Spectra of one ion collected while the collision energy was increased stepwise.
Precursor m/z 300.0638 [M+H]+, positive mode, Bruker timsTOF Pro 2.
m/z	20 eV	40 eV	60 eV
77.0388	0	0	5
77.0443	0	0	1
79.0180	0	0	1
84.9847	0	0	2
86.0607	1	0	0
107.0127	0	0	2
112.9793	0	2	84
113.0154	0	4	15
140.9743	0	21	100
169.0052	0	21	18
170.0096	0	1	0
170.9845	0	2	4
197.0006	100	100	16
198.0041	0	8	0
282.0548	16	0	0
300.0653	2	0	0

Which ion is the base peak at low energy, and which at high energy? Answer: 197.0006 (C9H6ClO3+) and 140.9743 (C6H2ClO2+), respectively.
Formula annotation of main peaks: 282.0548 C13H13ClNO4+; 197.0006 C9H6ClO3+; 169.0052 C8H6ClO2+; 140.9743 C6H2ClO2+; 113.0154 C6H6Cl+; 112.9793 C5H2ClO+. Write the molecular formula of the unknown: C13H14ClNO5. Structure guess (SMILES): CC(CNC(=O)c1cc(Cl)c2c(c1)OCCO2)C(=O)O. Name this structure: 3-[(8-chloro-2,3-dihydro-1,4-benzodioxin-6-yl)formamido]-2-methylpropanoic acid.
